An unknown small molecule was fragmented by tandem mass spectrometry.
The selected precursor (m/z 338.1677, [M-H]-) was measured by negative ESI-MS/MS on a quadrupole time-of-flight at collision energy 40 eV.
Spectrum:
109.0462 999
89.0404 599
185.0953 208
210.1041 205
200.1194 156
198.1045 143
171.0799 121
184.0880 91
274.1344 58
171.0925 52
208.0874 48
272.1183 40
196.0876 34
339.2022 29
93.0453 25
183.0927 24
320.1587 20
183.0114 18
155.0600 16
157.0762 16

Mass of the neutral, [M-H]- basis: 338.1677 + 1.0073 = 339.1750 Da
Of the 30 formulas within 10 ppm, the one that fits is C20H22FN3O (+0.8 ppm, RDBE 11).
Breaking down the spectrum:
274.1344 C18H16N3-, loss of C2H5FO
272.1183 C18H14N3-, loss of C2H7FO
210.1041 C13H12N3-, loss of C7H9FO
208.0874 C13H10N3-, loss of C7H11FO
200.1194 C12H14N3-, loss of C8H7FO
196.0876 C12H10N3-, loss of C8H11FO
184.0880 C11H10N3-, loss of C9H11FO
171.0925 C11H11N2-, loss of C9H10FNO
109.0462 C7H6F-, loss of C13H15N3O
Explained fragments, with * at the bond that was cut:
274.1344 *c1c(C)cccc1CNc1cc(-c2ccccc2C)nn1*
272.1183 *c1c(C)cccc1CNc1cc(-c2ccccc2C)nn1*
210.1041 *CCn1nc(-c2ccccc2C)cc1NC*
171.0925 *Cn1nc(-c2ccccc2C)cc1*
Identified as C(CO)n1nc(-c2ccccc2C)cc1NCc1cccc(C)c1F (molecular formula C20H22FN3O).
